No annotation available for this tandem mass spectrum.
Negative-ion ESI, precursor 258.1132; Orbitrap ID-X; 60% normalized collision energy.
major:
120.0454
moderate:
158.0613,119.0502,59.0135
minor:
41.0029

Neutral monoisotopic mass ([M-H]-): 258.1132 + 1.0073 = 259.1205 Da
10 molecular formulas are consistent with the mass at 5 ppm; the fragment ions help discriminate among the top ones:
C15H17NO3 -1.4 ppm, 100%
C9H18N5O2P +2.6 ppm, 100%
C8H14FN7O2 +4.5 ppm, 100%
Result: C15H17NO3 (-1.4 ppm, RDBE 8). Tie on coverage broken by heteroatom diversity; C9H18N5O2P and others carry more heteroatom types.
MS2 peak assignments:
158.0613 C10H8NO-, loss of C5H8O2
120.0454 C7H6NO-, loss of C8H10O2
119.0502 C8H7O-, loss of C7H9NO2
59.0135 C2H3O2-, loss of C13H13NO; acetate or sugar cross-ring ion
Which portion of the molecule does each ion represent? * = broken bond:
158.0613 *C=CC(*)Nc1ccc(C=O)cc1
120.0454 *Nc1ccc(C=O)cc1
119.0502 *C(=O)CC(*)C=CC=CC
59.0135 *CC(=O)O
Result: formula C15H17NO3, SMILES CC=CC=CC(CC(=O)O)Nc1ccc(C=O)cc1
